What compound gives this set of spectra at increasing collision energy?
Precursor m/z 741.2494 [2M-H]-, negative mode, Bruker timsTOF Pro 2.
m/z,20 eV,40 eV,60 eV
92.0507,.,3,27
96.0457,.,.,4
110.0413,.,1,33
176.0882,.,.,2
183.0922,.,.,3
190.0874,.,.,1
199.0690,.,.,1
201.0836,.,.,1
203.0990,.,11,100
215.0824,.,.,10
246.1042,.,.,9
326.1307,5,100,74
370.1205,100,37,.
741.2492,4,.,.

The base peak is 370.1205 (C19H17FN3O4-) when the collision energy is low and 203.0990 (C12H12FN2-) when it is high.
{"fragments": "370.1205 C19H17FN3O4-, 326.1307 C18H17FN3O2-, 203.0990 C12H12FN2-, 92.0507 C6H6N-", "formula": "C19H18FN3O4", "smiles": "CC(C)c1c(C(=O)NCc2ccc(C(=O)O)o2)cnn1-c1ccc(F)cc1"}
